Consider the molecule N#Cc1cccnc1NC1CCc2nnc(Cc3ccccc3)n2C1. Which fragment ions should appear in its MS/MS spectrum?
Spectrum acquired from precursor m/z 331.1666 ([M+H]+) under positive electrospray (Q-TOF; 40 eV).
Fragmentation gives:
+++, above 30% of base peak: m/z 91.054, 134.071, 158.072, 212.119
++, 5-30%: m/z 68.049, 108.055, 120.056, 132.056, 145.076, 172.088, 174.102, 184.087, 186.103, 200.119, 331.167
+, below 5%: m/z 78.033, 95.060, 105.045, 106.066, 197.082
CCS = 181.3
